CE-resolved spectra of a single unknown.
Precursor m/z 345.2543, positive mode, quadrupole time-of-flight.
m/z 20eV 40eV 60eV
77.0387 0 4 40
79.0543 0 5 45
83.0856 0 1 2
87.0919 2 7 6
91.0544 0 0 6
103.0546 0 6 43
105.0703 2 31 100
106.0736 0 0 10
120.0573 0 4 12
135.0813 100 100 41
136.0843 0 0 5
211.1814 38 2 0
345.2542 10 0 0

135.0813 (C9H11O+) is most intense at low collision energy but is overtaken by 105.0703 (C8H9+) at high collision energy.
Question: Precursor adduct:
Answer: [M+H]+
Question: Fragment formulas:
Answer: 211.1814 C12H23N2O+, 135.0813 C9H11O+, 120.0573 C8H8O+, 105.0703 C8H9+, 103.0546 C8H7+, 79.0543 C6H7+, 77.0387 C6H5+
Question: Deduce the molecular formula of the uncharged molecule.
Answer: C21H32N2O2
Question: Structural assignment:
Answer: N1(C(=O)CC(C)(C)C2CC2)CCN(C(C)c2ccccc2OC)CC1
